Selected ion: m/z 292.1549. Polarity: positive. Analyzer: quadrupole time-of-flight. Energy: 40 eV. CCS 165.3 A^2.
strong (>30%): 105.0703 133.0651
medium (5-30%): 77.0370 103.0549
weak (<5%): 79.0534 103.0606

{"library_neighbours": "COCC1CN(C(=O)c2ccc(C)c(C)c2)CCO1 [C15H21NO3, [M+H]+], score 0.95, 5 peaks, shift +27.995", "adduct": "[M+H]+", "neutral_mass": "291.1471", "formula": "C16H21NO4", "precursor_ion": "C16H22NO4+", "groups": "carboxylic acid; amide; benzene ring", "smiles": "OC(=O)CN(C(=O)c1cc(C)ccc1C)C1CCOCC1"}
